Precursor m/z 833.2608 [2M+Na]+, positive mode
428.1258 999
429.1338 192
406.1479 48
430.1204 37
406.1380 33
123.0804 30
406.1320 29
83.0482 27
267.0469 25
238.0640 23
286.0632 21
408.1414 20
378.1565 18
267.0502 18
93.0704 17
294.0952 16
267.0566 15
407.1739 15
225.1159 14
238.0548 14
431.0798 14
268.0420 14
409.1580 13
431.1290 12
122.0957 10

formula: C19H23N3O5S
smiles: C#CC(NC(=O)c1cccc(S(=O)(=O)N2CCNC(=O)C2)c1)C1CCOCC1
name: N-[1-(oxan-4-yl)prop-2-yn-1-yl]-3-[(3-oxopiperazin-1-yl)sulfonyl]benzamide
instrument: Bruker timsTOF Pro 2
collision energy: 60 eV
ccs: 277.3
